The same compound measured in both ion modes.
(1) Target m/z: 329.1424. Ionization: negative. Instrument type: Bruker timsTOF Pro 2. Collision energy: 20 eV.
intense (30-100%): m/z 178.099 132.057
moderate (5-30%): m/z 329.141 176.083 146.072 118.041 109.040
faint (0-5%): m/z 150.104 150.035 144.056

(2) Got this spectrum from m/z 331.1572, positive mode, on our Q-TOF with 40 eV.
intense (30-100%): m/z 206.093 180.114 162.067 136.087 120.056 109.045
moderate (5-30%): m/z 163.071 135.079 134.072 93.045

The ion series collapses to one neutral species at 330.1497 from 329.1424 as [M-H]-, 330.1499 from 331.1572 as [M+H]+.
Elemental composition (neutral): C17H19FN4O2. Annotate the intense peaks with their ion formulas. from the [M-H]- precursor, 178.099 C9H12N3O-, 176.083 C9H10N3O-, 146.072 C8H8N3-, 132.057 C7H6N3-, 118.041 C6H4N3-. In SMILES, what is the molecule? Fc1cccc(CNC(=O)Nc2cccnc2N2CCOCC2)c1.
